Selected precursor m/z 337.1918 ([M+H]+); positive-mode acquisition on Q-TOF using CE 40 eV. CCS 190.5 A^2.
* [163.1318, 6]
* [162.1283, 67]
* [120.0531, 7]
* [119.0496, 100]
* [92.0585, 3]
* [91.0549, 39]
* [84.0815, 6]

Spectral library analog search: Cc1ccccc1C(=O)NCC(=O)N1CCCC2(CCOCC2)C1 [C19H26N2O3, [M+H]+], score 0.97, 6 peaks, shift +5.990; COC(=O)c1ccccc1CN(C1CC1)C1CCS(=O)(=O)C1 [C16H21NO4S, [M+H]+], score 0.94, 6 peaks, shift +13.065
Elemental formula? C21H24N2O2
Which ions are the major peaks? 162.1283 C11H16N+; 119.0496 C8H7O+; 91.0549 C7H7+; 84.0815 C5H10N+
What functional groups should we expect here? amide, benzene ring, piperidine
SMILES: Cc1ccccc1C(=O)NCC(=O)N1CCC(c2ccccc2)CC1
